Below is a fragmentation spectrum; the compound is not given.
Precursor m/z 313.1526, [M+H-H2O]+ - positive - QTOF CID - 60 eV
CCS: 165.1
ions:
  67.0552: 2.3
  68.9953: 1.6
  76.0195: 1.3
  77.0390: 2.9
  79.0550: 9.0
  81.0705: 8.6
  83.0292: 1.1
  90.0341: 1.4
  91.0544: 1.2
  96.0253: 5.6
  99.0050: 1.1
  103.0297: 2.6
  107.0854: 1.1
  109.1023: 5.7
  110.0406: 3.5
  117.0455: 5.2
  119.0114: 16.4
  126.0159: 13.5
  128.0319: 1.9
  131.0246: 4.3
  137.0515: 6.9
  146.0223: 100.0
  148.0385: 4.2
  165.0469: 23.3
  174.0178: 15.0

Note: [M+H-H2O]+ assumed; M = 313.1526 + 17.0033 = 330.1559 Da.
46 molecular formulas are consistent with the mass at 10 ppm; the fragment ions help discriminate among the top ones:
C16H21F3N2O2 +1.1 ppm, 100%
C14H18N8O2 +1.9 ppm, 79%
C14H26N4OS2 +3.3 ppm, 73%
C14H18N8O2 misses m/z 110.0406; C16H21F3N2O2 gets it as C6H5FN+.
Chosen: C16H21F3N2O2. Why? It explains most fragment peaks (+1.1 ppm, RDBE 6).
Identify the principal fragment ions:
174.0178 C7H3F3NO+, loss of C9H17N
165.0469 C8H6FN2O+, loss of C8H14F2
148.0385 C6H5F3N+, loss of C10H15NO
146.0223 C6H3F3N+, loss of C10H17NO
131.0246 C7H3N2O+, loss of C9H17F3
109.1023 C8H13+, loss of C8H7F3N2O
81.0705 C6H9+, loss of C10H11F3N2O
Answer: C16H21F3N2O2, n1ccc(C(=O)N(C)CC2(O)CCCCCC2)c(C(F)(F)F)c1
